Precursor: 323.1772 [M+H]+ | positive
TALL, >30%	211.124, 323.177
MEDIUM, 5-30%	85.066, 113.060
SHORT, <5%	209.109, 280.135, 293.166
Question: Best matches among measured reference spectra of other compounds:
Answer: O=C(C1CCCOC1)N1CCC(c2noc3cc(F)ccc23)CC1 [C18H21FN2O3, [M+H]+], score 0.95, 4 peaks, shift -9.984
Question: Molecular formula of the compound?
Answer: C17H23FN2O3
Question: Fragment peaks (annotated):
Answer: 293.166 C16H22FN2O2+, 211.124 C11H16FN2O+, 209.109 C11H14FN2O+, 113.060 C6H9O2+, 85.066 C5H9O+
Question: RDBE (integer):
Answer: 7
Question: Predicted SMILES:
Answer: COc1cc(N2CCN(C(=O)C3CCCOC3)CC2)ccc1F
Question: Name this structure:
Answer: 1-(4-fluoro-3-methoxyphenyl)-4-(oxane-3-carbonyl)piperazine
Question: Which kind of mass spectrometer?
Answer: Bruker timsTOF Pro 2
Question: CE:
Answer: 20 eV
Question: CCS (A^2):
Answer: 180.3
